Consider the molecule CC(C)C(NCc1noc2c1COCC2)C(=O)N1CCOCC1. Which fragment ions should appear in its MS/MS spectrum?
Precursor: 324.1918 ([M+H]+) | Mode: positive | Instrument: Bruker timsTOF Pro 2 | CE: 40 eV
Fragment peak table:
strong (>30%): 209.1295 [C11H17N2O2+] 86.0972 [C5H12N+] 84.0816 [C5H10N+]
medium (5-30%): 179.1185 [C10H15N2O+] 164.0711 [C9H10NO2+] 150.0919 [C9H12NO+] 137.1080 [C8H13N2+] 136.0760 [C8H10NO+] 124.0400 [C6H6NO2+] 123.0924 [C7H11N2+] 108.0816 [C7H10N+] 100.0764 [C5H10NO+]
